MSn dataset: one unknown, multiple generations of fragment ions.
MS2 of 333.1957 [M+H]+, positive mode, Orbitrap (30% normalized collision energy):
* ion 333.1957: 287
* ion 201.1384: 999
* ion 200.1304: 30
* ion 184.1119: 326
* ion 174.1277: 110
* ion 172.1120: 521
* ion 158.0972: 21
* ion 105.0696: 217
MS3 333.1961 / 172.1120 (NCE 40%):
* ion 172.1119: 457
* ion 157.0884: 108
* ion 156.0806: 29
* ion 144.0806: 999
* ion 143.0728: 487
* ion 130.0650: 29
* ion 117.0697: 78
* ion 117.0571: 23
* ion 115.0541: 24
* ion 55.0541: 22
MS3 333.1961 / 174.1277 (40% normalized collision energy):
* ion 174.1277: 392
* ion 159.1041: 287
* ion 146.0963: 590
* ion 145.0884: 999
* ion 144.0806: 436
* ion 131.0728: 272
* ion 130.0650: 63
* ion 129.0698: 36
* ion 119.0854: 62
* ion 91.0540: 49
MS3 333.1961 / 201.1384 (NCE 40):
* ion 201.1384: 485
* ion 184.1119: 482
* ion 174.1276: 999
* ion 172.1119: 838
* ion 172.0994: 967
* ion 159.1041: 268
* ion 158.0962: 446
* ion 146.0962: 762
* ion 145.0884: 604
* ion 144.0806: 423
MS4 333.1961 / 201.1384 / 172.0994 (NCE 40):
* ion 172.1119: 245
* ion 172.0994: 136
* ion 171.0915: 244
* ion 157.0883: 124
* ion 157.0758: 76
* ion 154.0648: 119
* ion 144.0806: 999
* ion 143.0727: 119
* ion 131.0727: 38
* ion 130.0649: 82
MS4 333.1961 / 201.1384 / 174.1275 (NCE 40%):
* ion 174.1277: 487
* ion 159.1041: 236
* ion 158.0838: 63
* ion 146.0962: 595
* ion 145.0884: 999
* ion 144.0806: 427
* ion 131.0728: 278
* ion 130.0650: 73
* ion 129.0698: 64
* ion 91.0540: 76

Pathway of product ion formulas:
C22H25N2O+, minus C10H11NO gives C12H14N+
C22H25N2O+, minus C10H9NO gives C12H16N+
C22H25N2O+, minus C9H8O gives C13H17N2+, minus C2H5 gives C11H12N2+
C22H25N2O+, minus C9H8O gives C13H17N2+, minus CHN gives C12H16N+
What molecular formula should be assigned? C22H24N2O
Inferred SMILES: c1(CC(=O)N2CCc3cn(CC)c4cccc(c34)C2)ccccc1C
Chemical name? 1-(1-ETHYL-1,3,4,6-TETRAHYDRO-5H-AZEPINO[5,4,3-CD]INDOL-5-YL)-2-(2-METHYLPHENYL)-1-ETHANONE
